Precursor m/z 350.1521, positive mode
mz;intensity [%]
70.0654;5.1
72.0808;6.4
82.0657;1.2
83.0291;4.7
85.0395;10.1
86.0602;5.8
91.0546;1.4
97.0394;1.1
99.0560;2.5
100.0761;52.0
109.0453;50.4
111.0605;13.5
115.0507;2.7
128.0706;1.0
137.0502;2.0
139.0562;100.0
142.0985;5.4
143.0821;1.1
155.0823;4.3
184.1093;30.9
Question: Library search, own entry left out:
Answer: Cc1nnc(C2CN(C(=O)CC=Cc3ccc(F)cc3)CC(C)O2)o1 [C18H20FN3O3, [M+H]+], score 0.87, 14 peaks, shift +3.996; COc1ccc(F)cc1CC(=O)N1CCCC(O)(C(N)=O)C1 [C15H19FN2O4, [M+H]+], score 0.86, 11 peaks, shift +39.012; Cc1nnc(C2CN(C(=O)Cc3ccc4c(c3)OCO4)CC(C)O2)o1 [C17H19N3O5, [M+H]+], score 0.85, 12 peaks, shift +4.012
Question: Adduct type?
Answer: [M+H]+
Question: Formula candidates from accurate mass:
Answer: C10H17F6N7 (-0.4 ppm), C17H20FN3O4 (+3.0 ppm), C15H17F2N7O (-4.1 ppm), C13H22F2N5O2P (-8.9 ppm), C11H25ClFN3O6 (+9.3 ppm); 63 CHNOPSFCl formulas within 10 ppm
Question: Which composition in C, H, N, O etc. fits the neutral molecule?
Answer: C17H20FN3O4
Question: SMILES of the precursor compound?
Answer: c1(C)nnc(C2CN(C(=O)Cc3cc(F)ccc3OC)CC(C)O2)o1
Question: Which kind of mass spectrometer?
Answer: Bruker timsTOF Pro 2
Question: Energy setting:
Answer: 40 eV
Question: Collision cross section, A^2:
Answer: 174.5
